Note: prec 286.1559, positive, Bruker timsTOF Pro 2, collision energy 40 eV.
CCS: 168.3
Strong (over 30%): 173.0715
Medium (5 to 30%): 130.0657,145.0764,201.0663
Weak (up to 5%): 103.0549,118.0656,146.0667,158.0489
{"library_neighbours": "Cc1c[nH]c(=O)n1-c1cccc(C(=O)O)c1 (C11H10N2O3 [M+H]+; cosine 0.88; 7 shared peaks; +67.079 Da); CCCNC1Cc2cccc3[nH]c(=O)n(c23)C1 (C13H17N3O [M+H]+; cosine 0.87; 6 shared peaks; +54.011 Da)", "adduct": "[M+H]+", "neutral_mass": "285.1477", "formula": "C16H19N3O2", "groups": "amide; benzene ring; piperidine; imidazole", "smiles": "Cc1c[nH]c(=O)n1-c1cccc(C(=O)N2CCCCC2)c1"}
